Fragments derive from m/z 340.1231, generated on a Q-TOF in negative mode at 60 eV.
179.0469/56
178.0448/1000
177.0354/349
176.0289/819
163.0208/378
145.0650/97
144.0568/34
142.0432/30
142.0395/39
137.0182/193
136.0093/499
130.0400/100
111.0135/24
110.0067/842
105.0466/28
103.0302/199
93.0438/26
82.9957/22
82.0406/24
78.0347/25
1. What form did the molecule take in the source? [M-H]-
2. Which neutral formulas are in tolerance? C17H19N5OS (-1.9 ppm), C11H21ClF5N3O (+3.1 ppm), C15H24N3O2PS (-6.8 ppm), C16H24ClN3OS (-7.3 ppm), C12H16F5N5O (+8.4 ppm); 53 CHNOPSFCl formulas within 10 ppm
3. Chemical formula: C17H19N5OS
4. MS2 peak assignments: 178.0448 C8H8N3S-, 176.0289 C8H6N3S-, 103.0302 C6H3N2-
5. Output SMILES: CCC(NC(=O)c1sc2nc(C)nc(N)c2c1C)c1ccccn1
